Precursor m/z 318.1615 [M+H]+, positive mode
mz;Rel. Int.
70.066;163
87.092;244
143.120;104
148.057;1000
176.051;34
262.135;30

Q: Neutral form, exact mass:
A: 317.1540
Q: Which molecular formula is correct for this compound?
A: C17H20FN3O2
Q: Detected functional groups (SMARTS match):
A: amide, benzene ring, indole, pyrrolidine, aryl fluoride
Q: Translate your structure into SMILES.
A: CCC(=O)N1CCC(NC(=O)Cc2c[nH]c3ccc(F)cc23)C1
Q: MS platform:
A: Bruker timsTOF Pro 2
Q: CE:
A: 40 eV
Q: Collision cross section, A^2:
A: 169.6
